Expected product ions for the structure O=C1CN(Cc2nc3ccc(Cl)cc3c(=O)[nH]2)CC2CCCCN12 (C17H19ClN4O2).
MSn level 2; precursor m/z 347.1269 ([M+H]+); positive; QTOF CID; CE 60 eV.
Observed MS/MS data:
80.0509[0.03] (C5H6N+)
82.0660[0.15] (C5H8N+)
84.0821[0.06] (C5H10N+)
94.0662[0.03] (C6H8N+)
96.0818[0.34] (C6H10N+)
98.0970[0.19] (C6H12N+)
108.0816[0.08] (C7H10N+)
110.0971[0.19] (C7H12N+)
111.0925[0.06] (C6H11N2+)
137.1081[0.12] (C8H13N2+)
139.1239[1.00] (C8H15N2+)
163.0066[0.14] (C8H4ClN2+)
163.9905[0.08] (C8H3ClNO+)
166.0059[0.10]
167.1188[0.05] (C9H15N2O+)
193.0170[0.06] (C9H6ClN2O+)
